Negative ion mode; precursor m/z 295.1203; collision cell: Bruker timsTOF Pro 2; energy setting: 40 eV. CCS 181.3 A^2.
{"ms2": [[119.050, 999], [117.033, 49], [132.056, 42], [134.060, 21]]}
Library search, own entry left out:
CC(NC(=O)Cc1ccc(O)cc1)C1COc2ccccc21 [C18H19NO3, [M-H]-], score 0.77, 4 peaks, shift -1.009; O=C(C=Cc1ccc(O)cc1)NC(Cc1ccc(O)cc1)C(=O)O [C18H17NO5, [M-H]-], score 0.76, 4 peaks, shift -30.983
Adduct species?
[M-H]-
Monoisotopic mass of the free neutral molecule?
296.1273
Molecular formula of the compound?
C16H16N4O2
Unsaturation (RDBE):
11
What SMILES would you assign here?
CC(NC(=O)c1ccnc2c1ncn2C)c1cccc(O)c1
Known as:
N-[(1R)-1-(3-hydroxyphenyl)ethyl]-3-methyl-3H-imidazo[4,5-b]pyridine-7-carboxamide
